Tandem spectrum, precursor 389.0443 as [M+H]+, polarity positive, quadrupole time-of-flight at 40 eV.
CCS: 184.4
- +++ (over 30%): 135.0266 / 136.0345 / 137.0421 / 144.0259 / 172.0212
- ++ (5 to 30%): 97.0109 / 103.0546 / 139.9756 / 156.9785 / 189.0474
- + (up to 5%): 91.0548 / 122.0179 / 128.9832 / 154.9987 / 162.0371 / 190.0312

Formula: C15H14F2N2O4S2
Smiles: CC1CC(NC(=O)c2ccc(OC(F)F)cn2)c2ccsc2S1(=O)=O
